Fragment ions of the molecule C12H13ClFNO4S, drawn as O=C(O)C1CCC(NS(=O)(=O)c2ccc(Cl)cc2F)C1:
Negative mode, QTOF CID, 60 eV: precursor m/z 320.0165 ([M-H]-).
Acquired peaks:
77.966	999	NO2S-
187.958	485	C6H3ClNO2S-
108.985	316	C6H2Cl-
128.992	218	C6H3ClF-
207.964	96	C6H4ClFNO2S-
144.003	58
79.958	26	O3S-
123.995	22
CCS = 165.7
